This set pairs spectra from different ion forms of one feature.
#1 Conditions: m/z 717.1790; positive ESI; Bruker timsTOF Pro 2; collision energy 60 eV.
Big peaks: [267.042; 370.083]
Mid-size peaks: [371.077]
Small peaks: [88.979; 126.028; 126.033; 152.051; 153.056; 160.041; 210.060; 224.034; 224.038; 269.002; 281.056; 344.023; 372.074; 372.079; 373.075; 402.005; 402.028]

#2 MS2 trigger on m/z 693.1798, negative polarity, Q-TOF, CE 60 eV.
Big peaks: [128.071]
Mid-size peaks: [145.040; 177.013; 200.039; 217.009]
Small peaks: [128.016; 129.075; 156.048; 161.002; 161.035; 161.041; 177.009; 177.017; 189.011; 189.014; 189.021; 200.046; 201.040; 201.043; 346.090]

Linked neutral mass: 347.0949 from 717.1790 as [2M+Na]+; 347.0935 from 693.1798 as [2M-H]-
Assigned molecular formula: C16H17N3O4S. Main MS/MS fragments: from the [2M-H]- precursor, 217.009 C10H5N2O2S-, 200.039 C8H10NO3S-, 177.013 C8H5N2OS-, 128.071 C6H10NO2-, 128.016 C5H6NOS-. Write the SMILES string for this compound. OC(=O)C1CCN(C(=O)CSc2nnc(-c3ccccc3)o2)CC1.
